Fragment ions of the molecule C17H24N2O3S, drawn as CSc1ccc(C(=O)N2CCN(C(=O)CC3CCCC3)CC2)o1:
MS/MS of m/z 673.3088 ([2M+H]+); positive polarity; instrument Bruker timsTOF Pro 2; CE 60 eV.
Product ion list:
83.0869 (7) <C6H11+>
113.0700 (7) <C5H9N2O+>
184.0410 (5)
227.0839 (100) <C10H15N2O2S+>
229.0801 (3)
